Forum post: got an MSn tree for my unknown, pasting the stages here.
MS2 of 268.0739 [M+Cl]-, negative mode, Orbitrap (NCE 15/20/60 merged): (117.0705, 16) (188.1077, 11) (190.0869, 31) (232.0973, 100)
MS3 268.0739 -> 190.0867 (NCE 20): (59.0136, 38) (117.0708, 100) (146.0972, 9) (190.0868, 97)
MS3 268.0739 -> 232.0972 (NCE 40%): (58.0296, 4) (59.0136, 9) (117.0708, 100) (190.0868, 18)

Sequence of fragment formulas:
C13H15ClNO3- -(C2H3ClO)-> C11H12NO2-
C13H15ClNO3- -(ClH)-> C13H14NO3-
Formula: C13H15NO3
Class: Organoheterocyclic compounds > Tetrahydroisoquinolines
Smiles: CC(=O)N1CCc2ccccc2C1CC(=O)O
